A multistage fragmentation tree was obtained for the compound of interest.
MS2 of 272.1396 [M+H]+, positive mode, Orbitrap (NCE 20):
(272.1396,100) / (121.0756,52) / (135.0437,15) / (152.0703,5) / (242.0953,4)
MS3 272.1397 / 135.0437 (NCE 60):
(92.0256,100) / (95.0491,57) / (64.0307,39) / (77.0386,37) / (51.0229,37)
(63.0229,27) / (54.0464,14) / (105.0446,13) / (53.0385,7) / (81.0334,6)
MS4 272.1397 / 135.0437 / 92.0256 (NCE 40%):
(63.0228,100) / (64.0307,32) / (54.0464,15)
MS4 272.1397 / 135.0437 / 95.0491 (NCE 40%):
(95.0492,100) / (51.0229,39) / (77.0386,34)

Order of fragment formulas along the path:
C15H18N3O2+, minus C7H11N3 gives C8H7O2+, minus C2H3O gives C6H4O+
C15H18N3O2+, minus C7H11N3 gives C8H7O2+, minus C2O gives C6H7O+
{"formula": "C15H17N3O2", "smiles": "c1ccc(C(=O)NC2CCc3nc[nH]c3C2)cc1OC"}
